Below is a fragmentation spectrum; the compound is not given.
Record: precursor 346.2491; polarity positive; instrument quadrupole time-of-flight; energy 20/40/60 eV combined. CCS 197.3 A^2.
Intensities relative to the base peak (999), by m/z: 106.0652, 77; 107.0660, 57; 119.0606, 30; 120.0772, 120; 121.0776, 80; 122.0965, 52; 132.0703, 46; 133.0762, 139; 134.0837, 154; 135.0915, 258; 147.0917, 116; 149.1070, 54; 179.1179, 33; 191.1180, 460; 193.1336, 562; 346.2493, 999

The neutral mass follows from [M+H]+ as 346.2491 - 1.0073 = 345.2418 Da.
Mass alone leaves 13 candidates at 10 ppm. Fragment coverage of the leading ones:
C20H31N3O2 +0.6 ppm, 92%
C15H32ClN7 +3.0 ppm, 55%
C13H28FN9O +5.0 ppm, 57%
C16H27N9 +8.3 ppm, 39%
On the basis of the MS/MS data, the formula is C20H31N3O2 (+0.6 ppm; 7 rings and double bonds).
MS2 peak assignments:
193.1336 C11H17N2O+, loss of C9H15NO
191.1180 C11H15N2O+, loss of C9H17NO
147.0917 C9H11N2+, loss of C11H21NO2
135.0915 C8H11N2+, loss of C12H21NO2
134.0837 C8H10N2+, loss of C12H22NO2
133.0762 C8H9N2+, loss of C12H23NO2
121.0776 C7H9N2+, loss of C13H23NO2
Identified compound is 3-ethoxy-N-{[6-(2-methylmorpholin-4-yl)pyridin-3-yl]methyl}spiro[3.3]heptan-1-amine; C20H31N3O2; CCOC1CC(NCc2ccc(N3CCOC(C)C3)nc2)C12CCC2
